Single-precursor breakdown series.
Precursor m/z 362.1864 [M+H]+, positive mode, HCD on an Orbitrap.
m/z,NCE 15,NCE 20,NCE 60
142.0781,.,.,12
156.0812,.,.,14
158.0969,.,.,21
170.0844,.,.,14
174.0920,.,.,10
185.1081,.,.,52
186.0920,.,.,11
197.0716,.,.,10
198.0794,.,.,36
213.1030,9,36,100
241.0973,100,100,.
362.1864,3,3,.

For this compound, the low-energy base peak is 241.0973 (C14H13N2O2+) and the high-energy base peak is 213.1030 (C13H13N2O+).
- Main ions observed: 241.0973 C14H13N2O2+, 213.1030 C13H13N2O+, 198.0794 C12H10N2O+, 197.0716 C12H9N2O+, 185.1081 C12H13N2+, 170.0844 C11H10N2+
- Composition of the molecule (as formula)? C22H23N3O2
- Best-matching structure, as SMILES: c1cc(-c2ccc(C)c(C)c2)nn(CC(=O)N(CC)c2ccccc2)c1=O
